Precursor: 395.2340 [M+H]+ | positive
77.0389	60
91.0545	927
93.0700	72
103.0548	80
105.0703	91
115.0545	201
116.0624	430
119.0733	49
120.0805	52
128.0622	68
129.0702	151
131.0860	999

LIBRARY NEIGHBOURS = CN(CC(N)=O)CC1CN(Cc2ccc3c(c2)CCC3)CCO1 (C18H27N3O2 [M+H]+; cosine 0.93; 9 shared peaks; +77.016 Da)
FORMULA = C24H30N2O3
SMILES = C1(OCc2ccc(CNC(=O)NCc3ccc(C4CC4)cc3)cc2)CCOCC1
INSTRUMENT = Bruker timsTOF Pro 2
COLLISION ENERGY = 60 eV
CCS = 209.4
